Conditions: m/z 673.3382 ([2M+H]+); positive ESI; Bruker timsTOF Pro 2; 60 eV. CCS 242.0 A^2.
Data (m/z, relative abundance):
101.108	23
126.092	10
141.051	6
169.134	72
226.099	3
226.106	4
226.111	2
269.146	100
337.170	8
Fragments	269.146 C14H19F2N2O+; 169.134 C9H17N2O+; 141.051 C8H7F2+; 126.092 C7H12NO+; 101.108 C5H13N2+
Formula	C18H22F2N2O2
Smiles	C1CCN(C(=O)C2CC2)CCN1C(=O)CCc1cccc(F)c1F
